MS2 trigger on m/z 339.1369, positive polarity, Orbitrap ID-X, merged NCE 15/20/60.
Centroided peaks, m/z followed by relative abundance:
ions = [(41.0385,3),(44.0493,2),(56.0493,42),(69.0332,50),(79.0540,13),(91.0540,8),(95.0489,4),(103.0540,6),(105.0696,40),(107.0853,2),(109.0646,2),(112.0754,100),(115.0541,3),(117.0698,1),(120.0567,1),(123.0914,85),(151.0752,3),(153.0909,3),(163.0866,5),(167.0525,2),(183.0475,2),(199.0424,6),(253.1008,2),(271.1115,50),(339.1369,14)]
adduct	[M+H]+
formula	C16H22N2O4S
fragments	271.1115 C12H19N2O3S+, 123.0914 C7H11N2+, 112.0754 C6H10NO+, 69.0332 C4H5O+, 56.0493 C3H6N+
groups	amide, methoxy, sulfonamide, benzene ring
smiles	COc1c(C)cc(S(=O)(=O)N2CCN(C(=O)C3CC3)C2)cc1C
name	1-cyclopropanecarbonyl-3-(4-methoxy-3,5-dimethylbenzenesulfonyl)imidazolidine
